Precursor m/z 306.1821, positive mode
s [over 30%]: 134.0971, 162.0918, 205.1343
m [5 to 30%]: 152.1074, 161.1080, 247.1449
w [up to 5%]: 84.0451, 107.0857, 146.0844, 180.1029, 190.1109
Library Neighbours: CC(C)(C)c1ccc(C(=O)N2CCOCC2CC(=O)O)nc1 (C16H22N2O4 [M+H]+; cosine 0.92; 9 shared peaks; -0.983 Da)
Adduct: [M+H]+
Formula: C16H23N3O3
Fragments: 247.1449 C14H19N2O2+; 205.1343 C12H17N2O+; 162.0918 C10H12NO+; 161.1080 C10H13N2+; 134.0971 C9H12N+
Smiles: CC(C)(C)c1ccc(C(=O)N2CCOCC2CC(N)=O)nc1
Instrument: Bruker timsTOF Pro 2
Collision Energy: 40 eV
Ccs: 174.9
